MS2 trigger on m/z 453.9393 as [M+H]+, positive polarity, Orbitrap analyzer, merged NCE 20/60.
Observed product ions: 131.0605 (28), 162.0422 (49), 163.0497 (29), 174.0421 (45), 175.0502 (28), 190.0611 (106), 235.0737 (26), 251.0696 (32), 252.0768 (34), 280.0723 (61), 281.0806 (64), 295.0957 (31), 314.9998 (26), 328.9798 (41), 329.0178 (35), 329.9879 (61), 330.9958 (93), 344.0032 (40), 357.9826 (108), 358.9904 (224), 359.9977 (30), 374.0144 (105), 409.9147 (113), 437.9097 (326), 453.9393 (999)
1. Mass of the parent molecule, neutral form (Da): 452.9324
2. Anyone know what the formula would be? C16H13Br2N3O3
3. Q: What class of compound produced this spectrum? Organoheterocyclic compounds > Diazanaphthalenes > Benzodiazines
4. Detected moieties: phenol, methoxy, aniline nitrogen, benzene ring, pyrimidine, aryl bromide
5. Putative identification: WHI-P97
6. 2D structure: c1(O)c(Br)cc(Nc2ncnc3cc(OC)c(OC)cc23)cc1Br
